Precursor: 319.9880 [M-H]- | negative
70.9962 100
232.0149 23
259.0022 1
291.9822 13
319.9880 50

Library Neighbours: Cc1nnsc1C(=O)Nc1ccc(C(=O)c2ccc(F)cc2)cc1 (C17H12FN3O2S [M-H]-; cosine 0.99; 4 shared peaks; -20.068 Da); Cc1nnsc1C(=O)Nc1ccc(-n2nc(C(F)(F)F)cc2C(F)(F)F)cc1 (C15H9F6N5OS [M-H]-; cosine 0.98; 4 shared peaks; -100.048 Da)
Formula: C11H7ClF3N3OS
Groups: amide, benzene ring, trifluoromethyl, aryl chloride
Smiles: Cc1nnsc1C(=O)Nc1cc(C(F)(F)F)ccc1Cl
Instrument: Orbitrap ID-X
Collision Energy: 20% (normalized)
